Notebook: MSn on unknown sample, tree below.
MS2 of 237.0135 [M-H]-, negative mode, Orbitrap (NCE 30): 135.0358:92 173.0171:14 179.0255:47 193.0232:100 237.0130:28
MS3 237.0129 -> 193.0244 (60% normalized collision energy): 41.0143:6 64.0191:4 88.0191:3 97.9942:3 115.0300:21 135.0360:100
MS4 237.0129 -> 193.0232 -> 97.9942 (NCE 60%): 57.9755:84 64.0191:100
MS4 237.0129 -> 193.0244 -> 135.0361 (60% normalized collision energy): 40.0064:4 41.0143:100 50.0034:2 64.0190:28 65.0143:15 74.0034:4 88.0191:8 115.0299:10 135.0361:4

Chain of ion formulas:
C10H6FN2O2S- -(CO2)-> C9H6FN2S- -(C6H4F)-> C3H2N2S-
C10H6FN2O2S- -(CO2)-> C9H6FN2S- -(C2H2S)-> C7H4FN2-
Deduce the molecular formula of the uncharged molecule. C10H7FN2O2S
Predicted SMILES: O=C(O)c1ccc(Nc2nccs2)cc1F
